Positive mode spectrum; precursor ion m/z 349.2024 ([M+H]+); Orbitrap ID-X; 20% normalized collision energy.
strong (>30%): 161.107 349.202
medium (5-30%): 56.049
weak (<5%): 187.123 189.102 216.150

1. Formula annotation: C21H24N4O
2. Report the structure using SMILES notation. Cc1ccc(NC(=O)N2CC(n3c(C(C)C)nc4ccccc43)C2)cc1
